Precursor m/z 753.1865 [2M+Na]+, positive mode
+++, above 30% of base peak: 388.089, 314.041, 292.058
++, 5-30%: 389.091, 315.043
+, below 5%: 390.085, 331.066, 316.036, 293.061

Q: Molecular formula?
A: C15H19N5O2S2
Q: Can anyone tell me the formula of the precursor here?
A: C30H38N10NaO4S4+
Q: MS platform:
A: Bruker timsTOF Pro 2
Q: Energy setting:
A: stepped 20/40/60 eV
Q: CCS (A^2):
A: 274.6
